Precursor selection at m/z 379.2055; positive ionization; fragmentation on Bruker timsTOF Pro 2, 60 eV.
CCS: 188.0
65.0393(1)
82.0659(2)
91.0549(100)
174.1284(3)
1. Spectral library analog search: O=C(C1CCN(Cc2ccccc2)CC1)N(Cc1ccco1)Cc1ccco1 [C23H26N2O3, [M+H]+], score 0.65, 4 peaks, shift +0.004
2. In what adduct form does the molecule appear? [M+H]+
3. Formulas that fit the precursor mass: C20H30N2O3S (+1.3 ppm), C17H31FN2O4S (-1.7 ppm), C16H32ClN4O2P (+8.2 ppm); 60 CHNOPSFCl formulas within 10 ppm
4. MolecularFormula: C20H30N2O3S
5. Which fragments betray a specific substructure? 91.0549 = benzyl/tropylium
6. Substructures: amide; sulfone; tertiary amine; benzene ring; piperidine
7. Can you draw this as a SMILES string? CN(C(=O)CS(=O)(=O)C1CCCC1)C1CCN(Cc2ccccc2)CC1
